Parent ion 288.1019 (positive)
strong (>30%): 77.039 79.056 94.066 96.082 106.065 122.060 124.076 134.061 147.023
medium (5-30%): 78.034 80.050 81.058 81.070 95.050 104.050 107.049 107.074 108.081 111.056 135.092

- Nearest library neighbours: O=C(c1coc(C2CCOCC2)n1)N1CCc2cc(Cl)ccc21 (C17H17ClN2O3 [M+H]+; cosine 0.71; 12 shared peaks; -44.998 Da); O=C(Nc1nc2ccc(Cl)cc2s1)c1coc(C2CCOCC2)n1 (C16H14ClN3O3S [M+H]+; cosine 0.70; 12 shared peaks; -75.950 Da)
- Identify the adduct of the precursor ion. [M+H]+
- Neutral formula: C11H17N3O4S
- What's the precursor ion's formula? C11H18N3O4S+
- Peak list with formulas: 147.023 C4H7N2O2S+; 124.076 C7H10NO+; 122.060 C7H8NO+; 106.065 C7H8N+; 96.082 C6H10N+; 94.066 C6H8N+; 79.056 C6H7+; 77.039 C6H5+
- Lost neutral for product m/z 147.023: C7H11NO2
- Structural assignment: CC1C2CN(S(=O)(=O)N(C)CCC#N)C1(C(=O)O)C2
- Which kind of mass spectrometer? Bruker timsTOF Pro 2
- Which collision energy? 40 eV
- Collision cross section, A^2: 152.4
